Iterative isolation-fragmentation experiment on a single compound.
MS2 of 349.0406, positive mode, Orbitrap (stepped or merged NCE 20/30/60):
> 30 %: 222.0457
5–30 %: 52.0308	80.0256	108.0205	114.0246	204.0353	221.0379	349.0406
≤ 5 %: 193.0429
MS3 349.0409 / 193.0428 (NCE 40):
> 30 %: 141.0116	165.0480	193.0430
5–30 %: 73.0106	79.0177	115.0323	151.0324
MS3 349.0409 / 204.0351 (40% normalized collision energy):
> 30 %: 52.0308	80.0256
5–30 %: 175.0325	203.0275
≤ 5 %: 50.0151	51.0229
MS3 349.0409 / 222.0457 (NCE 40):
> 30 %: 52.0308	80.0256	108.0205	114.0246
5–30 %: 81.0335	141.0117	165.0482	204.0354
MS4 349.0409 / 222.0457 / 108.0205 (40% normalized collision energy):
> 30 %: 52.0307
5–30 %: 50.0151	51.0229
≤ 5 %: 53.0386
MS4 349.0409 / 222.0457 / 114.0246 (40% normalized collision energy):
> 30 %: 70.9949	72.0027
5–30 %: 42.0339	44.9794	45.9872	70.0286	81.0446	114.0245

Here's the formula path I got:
C16H14ClN2O3S+, minus C7H5ClO2 gives C9H9N2OS+
C16H14ClN2O3S+, minus C6H6ClO2 gives C10H8N2OS+
C16H14ClN2O3S+, minus C6H4ClO gives C10H10N2O2S+, minus C4H6N2S gives C6H4O2+
C16H14ClN2O3S+, minus C6H4ClO gives C10H10N2O2S+, minus C6H4O2 gives C4H6N2S+
- Adduct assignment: [M+H]+
- Formula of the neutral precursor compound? C16H13ClN2O3S
- Best-matching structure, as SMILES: Cc1cnc(NC(=O)c2ccc(COc3ccccc3Cl)o2)s1
